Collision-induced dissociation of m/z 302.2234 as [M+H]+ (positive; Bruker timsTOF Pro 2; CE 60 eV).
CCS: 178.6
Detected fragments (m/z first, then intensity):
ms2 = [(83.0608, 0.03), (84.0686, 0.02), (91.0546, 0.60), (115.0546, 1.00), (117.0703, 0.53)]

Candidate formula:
C18H27N3O
Elemental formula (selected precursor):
C18H28N3O+
Notes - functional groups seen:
amide, tertiary amine, benzene ring, piperazine
SMILES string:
CCNC(=O)C(C)N1CCN(CC=Cc2ccccc2)CC1
